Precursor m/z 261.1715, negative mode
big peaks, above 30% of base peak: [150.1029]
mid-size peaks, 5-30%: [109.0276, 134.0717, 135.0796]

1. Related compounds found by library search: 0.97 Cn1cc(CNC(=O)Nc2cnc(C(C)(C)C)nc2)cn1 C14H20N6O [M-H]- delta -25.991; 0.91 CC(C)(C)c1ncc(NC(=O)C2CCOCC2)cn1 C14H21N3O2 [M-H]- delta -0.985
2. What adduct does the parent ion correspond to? [M-H]-
3. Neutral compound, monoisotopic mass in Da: 262.1794
4. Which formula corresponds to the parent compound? C14H22N4O
5. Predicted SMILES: CC1CC(NC(=O)Nc2cnc(C(C)(C)C)nc2)C1
6. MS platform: Orbitrap ID-X
7. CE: NCE 60%
